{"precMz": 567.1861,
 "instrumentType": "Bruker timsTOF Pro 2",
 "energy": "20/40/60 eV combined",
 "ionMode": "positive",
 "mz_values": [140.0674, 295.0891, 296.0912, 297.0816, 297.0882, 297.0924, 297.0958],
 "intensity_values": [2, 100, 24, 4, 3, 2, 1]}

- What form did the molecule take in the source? [2M+Na]+
- Give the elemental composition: C15H16N2OS
